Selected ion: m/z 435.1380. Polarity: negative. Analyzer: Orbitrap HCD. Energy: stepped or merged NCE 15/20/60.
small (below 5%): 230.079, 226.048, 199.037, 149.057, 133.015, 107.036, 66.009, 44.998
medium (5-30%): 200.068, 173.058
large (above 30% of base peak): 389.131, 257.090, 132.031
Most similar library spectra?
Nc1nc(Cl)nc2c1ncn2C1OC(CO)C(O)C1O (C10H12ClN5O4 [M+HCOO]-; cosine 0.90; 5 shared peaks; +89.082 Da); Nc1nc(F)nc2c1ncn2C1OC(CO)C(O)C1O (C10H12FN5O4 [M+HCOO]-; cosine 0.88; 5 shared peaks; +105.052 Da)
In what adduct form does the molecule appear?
[M+HCOO]-
So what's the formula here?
C15H18N8O5
Which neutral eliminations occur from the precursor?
CH2O2 (formic acid from the adduct) to 389.131
Total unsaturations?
11
Predicted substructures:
amide, alcohol, imidazole, pyrazole, pyrimidine
In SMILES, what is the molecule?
CNC(=O)c1cnn(-c2nc(N)c3ncn(C4OC(CO)C(O)C4O)c3n2)c1
Molecule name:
Regadenoson
